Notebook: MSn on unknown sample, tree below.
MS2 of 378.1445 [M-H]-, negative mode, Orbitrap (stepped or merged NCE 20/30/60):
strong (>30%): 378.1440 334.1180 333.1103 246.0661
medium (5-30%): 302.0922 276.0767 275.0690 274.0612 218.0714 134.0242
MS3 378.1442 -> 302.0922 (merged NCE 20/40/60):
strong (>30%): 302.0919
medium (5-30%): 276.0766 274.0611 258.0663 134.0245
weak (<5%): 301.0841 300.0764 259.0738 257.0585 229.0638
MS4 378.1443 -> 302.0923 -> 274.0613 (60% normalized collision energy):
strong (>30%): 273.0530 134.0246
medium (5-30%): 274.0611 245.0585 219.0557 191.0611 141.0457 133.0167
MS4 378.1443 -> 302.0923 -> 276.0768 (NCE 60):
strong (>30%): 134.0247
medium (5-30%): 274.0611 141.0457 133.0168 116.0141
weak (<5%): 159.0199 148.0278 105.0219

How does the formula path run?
C21H20N3O4- -(C3H8O2)-> C18H12N3O2- -(C2H4)-> C16H8N3O2-
C21H20N3O4- -(C3H8O2)-> C18H12N3O2- -(C2H2)-> C16H10N3O2-
formula	C21H21N3O4
class	Diazanaphthalenes / Benzodiazines
smiles	C#Cc1cccc(Nc2ncnc3cc(OCCOC)c(OCCO)cc23)c1
